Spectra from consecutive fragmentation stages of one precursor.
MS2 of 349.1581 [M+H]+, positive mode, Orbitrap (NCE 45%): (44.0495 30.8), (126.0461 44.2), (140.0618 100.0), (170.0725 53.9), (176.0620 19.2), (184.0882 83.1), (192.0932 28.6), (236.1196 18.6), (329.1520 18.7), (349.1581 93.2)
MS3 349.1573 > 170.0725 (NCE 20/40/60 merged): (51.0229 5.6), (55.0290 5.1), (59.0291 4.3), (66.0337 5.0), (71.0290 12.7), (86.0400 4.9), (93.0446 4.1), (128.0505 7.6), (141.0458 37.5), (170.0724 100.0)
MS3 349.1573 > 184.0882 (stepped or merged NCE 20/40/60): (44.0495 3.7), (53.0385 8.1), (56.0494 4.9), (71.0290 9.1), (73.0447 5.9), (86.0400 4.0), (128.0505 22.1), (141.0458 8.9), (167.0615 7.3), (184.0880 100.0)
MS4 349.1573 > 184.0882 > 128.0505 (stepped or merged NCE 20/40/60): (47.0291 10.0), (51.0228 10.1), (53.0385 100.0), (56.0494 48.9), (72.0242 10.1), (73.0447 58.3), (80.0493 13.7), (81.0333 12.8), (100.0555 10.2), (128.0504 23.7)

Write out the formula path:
C16H19F2N6O+ -(C9H10FN3)-> C7H9FN3O+
C16H19F2N6O+ -(C8H8FN3)-> C8H11FN3O+ -(C2H4N2)-> C6H7FNO+
1. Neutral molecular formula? C16H18F2N6O
2. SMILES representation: CCc1nc(N2CC3CN(c4ncc(F)cn4)CC3C2)[nH]c(=O)c1F
